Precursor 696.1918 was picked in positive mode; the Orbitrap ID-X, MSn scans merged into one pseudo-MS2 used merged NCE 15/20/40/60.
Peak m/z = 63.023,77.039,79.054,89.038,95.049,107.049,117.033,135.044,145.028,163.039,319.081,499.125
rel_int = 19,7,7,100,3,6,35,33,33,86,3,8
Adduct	[M+NH4]+
Neutral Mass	678.1585
Formula	C34H30O15
Rdbe	20
Class	Alcohols and polyols
Name	3,4,5-tricaffeoylquinic acid
Smiles	O=C(C=Cc1ccc(O)c(O)c1)OC1CC(O)(C(=O)O)CC(OC(=O)C=Cc2ccc(O)c(O)c2)C1OC(=O)C=Cc1ccc(O)c(O)c1
Main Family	Asteraceae
